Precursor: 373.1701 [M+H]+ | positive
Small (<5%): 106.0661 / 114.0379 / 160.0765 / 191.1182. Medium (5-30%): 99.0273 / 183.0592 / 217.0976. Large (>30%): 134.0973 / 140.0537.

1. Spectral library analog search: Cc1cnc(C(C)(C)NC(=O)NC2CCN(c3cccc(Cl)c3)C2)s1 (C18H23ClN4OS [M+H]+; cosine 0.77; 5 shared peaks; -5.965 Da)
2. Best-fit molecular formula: C19H24N4O2S
3. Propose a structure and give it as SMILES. Cc1nc(C)c(C(C)NC(=O)NCC(=O)N2CCCc3ccccc32)s1
4. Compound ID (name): 3-[1-(2,4-dimethyl-1,3-thiazol-5-yl)ethyl]-1-[2-oxo-2-(1,2,3,4-tetrahydroquinolin-1-yl)ethyl]urea
5. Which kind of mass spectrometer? Bruker timsTOF Pro 2
6. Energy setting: 40 eV
7. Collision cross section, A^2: 185.9
